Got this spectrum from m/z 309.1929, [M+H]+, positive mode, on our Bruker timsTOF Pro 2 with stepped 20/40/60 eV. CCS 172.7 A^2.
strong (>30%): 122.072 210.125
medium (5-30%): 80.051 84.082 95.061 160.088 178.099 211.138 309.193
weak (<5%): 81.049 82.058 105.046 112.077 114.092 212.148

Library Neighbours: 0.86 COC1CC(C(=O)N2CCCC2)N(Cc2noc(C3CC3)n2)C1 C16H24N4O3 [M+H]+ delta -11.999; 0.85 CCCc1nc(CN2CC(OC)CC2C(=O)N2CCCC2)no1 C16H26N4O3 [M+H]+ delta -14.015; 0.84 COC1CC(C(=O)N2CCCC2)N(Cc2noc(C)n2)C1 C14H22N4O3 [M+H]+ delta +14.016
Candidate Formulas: C15H24N4O3 (+2.5 ppm), C13H29N2O4P (-2.8 ppm), C15H27ClF2N2 (+8.2 ppm), C12H28N4O3S (-8.4 ppm); 14 CHNOPSFCl formulas within 10 ppm
Formula: C15H24N4O3
Precursor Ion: C15H25N4O3+
Fragments: 210.125 C10H16N3O2+, 122.072 C6H8N3+, 84.082 C5H10N+
Rdbe: 6
Smiles: CCc1nc(CN2CC(OC)CC2C(=O)N2CCCC2)no1
Name: 5-ethyl-3-{[(2S,4S)-4-methoxy-2-(pyrrolidine-1-carbonyl)pyrrolidin-1-yl]methyl}-1,2,4-oxadiazole
